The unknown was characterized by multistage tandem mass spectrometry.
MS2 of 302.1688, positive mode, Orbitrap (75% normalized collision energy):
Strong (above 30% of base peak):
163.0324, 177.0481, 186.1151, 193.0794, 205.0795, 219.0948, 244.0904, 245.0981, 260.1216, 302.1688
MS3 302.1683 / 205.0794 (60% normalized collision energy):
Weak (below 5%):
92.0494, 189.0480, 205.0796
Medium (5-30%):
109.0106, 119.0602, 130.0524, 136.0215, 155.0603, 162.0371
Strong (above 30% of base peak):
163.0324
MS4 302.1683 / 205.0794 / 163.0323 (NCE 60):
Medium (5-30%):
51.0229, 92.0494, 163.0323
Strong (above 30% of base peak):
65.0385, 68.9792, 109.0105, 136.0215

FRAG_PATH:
C17H24N3S+, minus C6H11N gives C11H13N2S+, minus C3H6 gives C8H7N2S+
Q: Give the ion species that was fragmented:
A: [M+H]+
Q: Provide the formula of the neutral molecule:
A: C17H23N3S
Q: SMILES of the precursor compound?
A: Cc1nc(N2CCCCC2)c2c3c(sc2n1)CC(C)CC3
